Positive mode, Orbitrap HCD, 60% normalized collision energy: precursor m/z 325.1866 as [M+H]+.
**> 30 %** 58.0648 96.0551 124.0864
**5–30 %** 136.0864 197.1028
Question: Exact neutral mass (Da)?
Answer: 324.1798
Question: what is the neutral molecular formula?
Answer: C15H24N4O4
Question: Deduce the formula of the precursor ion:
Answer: C15H25N4O4+
Question: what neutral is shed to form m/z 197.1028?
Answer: C7H12O2
Question: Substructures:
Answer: carbamate; pyrazole
Question: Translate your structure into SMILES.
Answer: CCOC(=O)n1nc(N)c2c1C(C)(C)N(C(=O)OC(C)(C)C)C2
